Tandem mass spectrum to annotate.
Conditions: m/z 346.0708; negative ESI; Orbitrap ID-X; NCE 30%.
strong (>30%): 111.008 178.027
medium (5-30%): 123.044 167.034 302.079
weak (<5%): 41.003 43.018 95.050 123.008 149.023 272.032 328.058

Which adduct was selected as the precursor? [M-H]-
MONOISOTOPIC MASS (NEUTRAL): 347.0781
Which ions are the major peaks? 272.032 C15H5F3NO-
Formula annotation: C15H13F4NO4
Sum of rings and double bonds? 8
Contained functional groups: carboxylic acid; amide; benzene ring; trifluoromethyl; aryl fluoride
Q: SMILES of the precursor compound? C1CC2OC1C(C(=O)O)C2C(=O)Nc1ccc(F)c(C(F)(F)F)c1
